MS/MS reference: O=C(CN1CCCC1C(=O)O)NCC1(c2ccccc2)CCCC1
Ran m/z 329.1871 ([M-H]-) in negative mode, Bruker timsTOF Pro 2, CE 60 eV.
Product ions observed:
(133.0398,26)|(126.0556,369)|(114.0562,1000)|(112.0408,45)|(108.0476,33)
